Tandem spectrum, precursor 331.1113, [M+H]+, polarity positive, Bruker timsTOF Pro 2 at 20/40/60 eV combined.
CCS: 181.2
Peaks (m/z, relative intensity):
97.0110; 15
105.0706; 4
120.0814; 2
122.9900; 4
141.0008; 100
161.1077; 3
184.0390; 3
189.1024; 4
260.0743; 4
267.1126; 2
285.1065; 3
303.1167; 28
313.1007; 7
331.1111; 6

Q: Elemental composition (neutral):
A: C17H18N2O3S
Q: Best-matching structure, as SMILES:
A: Cc1cccc(C2C(=O)NCCN2Cc2csc(C(=O)O)c2)c1
